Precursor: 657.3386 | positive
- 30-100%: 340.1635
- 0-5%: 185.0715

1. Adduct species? [2M+Na]+
2. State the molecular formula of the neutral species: C17H23N3O3
3. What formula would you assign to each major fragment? 340.1635 C17H23N3NaO3+, 185.0715 C11H9N2O+
4. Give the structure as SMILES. CN(CC(C)(CO)CO)C(=O)c1cn(C)nc1-c1ccccc1
5. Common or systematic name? N-[3-hydroxy-2-(hydroxymethyl)-2-methylpropyl]-N,1-dimethyl-3-phenyl-1H-pyrazole-4-carboxamide
6. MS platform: Bruker timsTOF Pro 2
7. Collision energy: 60 eV
8. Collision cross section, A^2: 246.6
